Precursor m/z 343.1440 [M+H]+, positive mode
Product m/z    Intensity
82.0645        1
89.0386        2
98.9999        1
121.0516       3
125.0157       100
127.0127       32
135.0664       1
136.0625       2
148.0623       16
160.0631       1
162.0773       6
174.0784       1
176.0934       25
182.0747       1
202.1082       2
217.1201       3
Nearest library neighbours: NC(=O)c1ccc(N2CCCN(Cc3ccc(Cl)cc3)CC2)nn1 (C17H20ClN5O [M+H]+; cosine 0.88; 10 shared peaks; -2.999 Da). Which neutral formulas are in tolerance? C13H20FN6O2P (-0.6 ppm), C15H23F4O2P (-1.3 ppm), C17H19ClN6 (+2.2 ppm), C14H22F4N2OS (-6.4 ppm), C16H26ClF3S (-8.4 ppm); 64 CHNOPSFCl formulas within 10 ppm. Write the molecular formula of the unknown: C17H19ClN6. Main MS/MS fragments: 176.0934 C8H10N5+; 162.0773 C7H8N5+; 148.0623 C6H6N5+; 125.0157 C7H6Cl+; 121.0516 C5H5N4+. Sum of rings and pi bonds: 11. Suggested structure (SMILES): Clc1ccc(CN2CCCN(c3nccn4cnnc34)CC2)cc1. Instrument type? Bruker timsTOF Pro 2. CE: 40 eV. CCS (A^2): 177.0.
